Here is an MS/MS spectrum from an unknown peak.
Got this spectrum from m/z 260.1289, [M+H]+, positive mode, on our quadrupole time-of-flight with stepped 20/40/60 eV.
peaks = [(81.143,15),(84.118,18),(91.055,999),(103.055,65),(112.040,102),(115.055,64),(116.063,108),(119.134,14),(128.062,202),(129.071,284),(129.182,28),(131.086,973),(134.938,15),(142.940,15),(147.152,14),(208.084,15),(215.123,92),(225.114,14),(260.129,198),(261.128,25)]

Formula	C15H17NO3
Smiles	O=C(O)C1CC1C(=O)NC1CC(c2ccccc2)C1
